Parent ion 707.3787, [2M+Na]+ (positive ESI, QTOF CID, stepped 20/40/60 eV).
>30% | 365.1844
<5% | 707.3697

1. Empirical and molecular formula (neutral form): C20H26N2O3
